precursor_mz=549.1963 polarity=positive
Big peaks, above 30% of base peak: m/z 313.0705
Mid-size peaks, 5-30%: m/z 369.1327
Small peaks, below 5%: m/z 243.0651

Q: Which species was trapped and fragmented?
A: [M+H]+
Q: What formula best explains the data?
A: C27H32O12
Q: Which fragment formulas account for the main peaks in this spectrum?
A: 369.1327 C21H21O6+, 313.0705 C17H13O6+
Q: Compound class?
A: Phenylpropanoids and polyketides / Flavonoids
Q: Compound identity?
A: Maohuoside A
Q: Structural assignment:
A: COc1ccc(-c2oc3c(CCC(C)(C)O)c(OC4OC(CO)C(O)C(O)C4O)cc(O)c3c(=O)c2O)cc1
Q: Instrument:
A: Orbitrap ID-X
Q: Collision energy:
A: 60% (normalized)
